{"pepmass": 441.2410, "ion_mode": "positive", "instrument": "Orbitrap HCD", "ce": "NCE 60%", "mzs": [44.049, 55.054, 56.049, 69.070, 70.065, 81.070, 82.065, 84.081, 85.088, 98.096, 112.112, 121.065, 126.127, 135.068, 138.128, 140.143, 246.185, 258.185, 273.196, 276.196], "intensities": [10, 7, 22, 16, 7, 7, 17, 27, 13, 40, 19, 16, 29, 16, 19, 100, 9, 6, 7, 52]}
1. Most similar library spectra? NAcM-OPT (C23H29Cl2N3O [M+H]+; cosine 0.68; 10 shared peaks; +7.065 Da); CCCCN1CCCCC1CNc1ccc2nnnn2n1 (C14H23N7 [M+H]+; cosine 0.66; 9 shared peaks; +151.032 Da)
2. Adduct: [M+H]+
3. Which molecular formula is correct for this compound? C22H36N2O5S
4. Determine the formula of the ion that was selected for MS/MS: C22H37N2O5S+
5. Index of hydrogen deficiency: 6
6. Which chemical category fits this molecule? Carboxylic acids and derivatives / Amino acids, peptides, and analogues
7. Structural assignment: CCCCS(=O)(=O)NC(Cc1ccc(OCCCCC2CCNCC2)cc1)C(=O)O
8. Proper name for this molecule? tirofiban
